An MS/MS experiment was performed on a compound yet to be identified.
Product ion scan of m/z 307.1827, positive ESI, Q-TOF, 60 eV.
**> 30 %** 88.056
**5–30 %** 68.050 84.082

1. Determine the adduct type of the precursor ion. [M+H]+
2. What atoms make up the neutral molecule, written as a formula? C17H23FN2O2
3. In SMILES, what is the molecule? Cc1ccc(OC2CCN(C(=O)C3CC(F)CN3)CC2)cc1
